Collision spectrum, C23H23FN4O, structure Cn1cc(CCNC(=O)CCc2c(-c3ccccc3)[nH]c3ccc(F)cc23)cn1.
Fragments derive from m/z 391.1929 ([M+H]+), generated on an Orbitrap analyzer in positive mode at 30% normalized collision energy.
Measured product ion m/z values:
84.080 2
109.076 33
126.102 40
171.149 2
224.087 100
266.098 2
